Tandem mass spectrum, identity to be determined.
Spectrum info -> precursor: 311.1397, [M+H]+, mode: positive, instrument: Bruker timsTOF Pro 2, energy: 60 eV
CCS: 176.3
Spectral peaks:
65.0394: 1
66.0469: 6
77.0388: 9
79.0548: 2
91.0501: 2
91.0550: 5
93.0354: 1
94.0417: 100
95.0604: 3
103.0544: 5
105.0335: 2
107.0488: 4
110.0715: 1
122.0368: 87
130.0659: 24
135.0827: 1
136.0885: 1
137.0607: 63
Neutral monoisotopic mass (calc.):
310.1317
Report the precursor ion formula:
C18H19N2O3+
Major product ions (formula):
137.0607 C8H9O2+; 122.0368 C7H6O2+; 94.0417 C6H6O+
What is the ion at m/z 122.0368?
C7H6O2+
Precursor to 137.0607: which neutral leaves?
C10H10N2O
Key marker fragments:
107.0488 = hydroxybenzyl, 91.0550 = benzyl/tropylium, 77.0388 = phenyl
Molecular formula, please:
C18H18N2O3
From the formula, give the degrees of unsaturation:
11
Groups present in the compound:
amide, phenol, methoxy, benzene ring, indole
Predicted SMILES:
COc1cc(CNC(=O)Cn2ccc3ccccc32)ccc1O
